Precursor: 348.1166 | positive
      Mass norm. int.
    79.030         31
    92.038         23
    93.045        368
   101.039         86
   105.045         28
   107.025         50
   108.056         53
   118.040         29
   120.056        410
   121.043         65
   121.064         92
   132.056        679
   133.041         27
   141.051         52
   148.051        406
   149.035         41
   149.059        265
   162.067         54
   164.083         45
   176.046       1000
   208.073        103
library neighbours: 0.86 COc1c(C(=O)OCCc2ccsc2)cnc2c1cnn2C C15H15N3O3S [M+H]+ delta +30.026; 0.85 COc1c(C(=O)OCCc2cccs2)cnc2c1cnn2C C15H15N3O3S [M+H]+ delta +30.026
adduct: [M+H]+
candidate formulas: C14H22ClF4NS (-1.3 ppm), C10H26N3O4PS2 (-2.6 ppm), C17H15F2N3O3 (+3.4 ppm), C15H12F3N7 (-3.8 ppm); 81 CHNOPSFCl formulas within 10 ppm
formula: C17H15F2N3O3
fragments: 208.073 C9H10N3O3+, 149.059 C9H9O2+, 148.051 C7H6N3O+, 141.051 C8H7F2+, 121.064 C8H9O+, 120.056 C6H6N3+, 101.039 C8H5+
smiles: COc1c(C(=O)OCCc2ccc(F)c(F)c2)cnc2c1cnn2C
instrument: Bruker timsTOF Pro 2
collision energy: 60 eV
ccs: 174.5
